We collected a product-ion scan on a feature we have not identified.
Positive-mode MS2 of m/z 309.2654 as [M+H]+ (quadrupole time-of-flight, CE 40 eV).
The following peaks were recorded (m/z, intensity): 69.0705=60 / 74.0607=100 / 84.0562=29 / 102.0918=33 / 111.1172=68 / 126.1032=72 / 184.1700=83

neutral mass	308.2576
fragments	184.1700 C11H22NO+, 126.1032 C6H12N3+, 111.1172 C8H15+, 102.0918 C5H12NO+, 84.0562 C3H6N3+, 74.0607 C3H8NO+, 69.0705 C5H9+
formula	C17H32N4O
smiles	CCCn1c(C)nnc1CN(CCO)C(C)C1CCCCC1
